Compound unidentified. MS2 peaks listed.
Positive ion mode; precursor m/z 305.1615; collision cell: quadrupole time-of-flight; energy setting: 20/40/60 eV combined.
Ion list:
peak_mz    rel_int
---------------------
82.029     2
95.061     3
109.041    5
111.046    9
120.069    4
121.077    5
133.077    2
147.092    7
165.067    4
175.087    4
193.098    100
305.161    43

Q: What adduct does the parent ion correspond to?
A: [M+H]+
Q: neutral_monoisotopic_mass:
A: 304.1535
Q: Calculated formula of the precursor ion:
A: C15H21N4O3+
Q: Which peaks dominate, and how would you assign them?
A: 193.098 C10H13N2O2+, 175.087 C10H11N2O+, 165.067 C8H9N2O2+, 147.092 C9H11N2+, 121.077 C7H9N2+, 120.069 C7H8N2+, 111.046 C6H7O2+, 109.041 C5H5N2O+
Q: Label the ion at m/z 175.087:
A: C10H11N2O+
Q: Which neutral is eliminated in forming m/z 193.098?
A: C5H8N2O
Q: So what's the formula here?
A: C15H20N4O3
Q: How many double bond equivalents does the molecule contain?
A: 8
Q: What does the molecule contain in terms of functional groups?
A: amide; imidazole
Q: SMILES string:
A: CN(Cc1ccon1)C(=O)C1CCCOC1c1nccn1C
